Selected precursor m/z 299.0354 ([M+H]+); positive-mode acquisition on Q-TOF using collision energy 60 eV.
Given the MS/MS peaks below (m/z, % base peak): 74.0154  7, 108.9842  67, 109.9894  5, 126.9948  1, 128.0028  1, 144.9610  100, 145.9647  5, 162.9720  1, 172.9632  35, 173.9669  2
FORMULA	C13H12Cl2N2O2
SMILES	Cc1noc(C)c1N(C)C(=O)c1cc(Cl)ccc1Cl
NAME	2,5-dichloro-N-(3,5-dimethyl-1,2-oxazol-4-yl)-N-methylbenzamide
